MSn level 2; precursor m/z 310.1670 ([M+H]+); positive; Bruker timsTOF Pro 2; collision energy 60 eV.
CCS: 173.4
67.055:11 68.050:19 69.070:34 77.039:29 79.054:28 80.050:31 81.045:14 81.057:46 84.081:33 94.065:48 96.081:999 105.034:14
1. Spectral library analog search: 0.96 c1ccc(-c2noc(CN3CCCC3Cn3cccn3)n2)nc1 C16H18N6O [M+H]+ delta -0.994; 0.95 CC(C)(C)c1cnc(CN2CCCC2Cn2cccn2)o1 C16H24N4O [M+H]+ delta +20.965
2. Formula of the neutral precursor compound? C17H19N5O
3. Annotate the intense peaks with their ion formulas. 96.081 C6H10N+; 94.065 C6H8N+; 84.081 C5H10N+; 81.057 C5H7N+; 80.050 C5H6N+; 69.070 C5H9+
4. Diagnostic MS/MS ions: 77.039 = phenyl
5. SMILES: C1CC(Cn2cccn2)N(Cc2nnc(-c3ccccc3)o2)C1
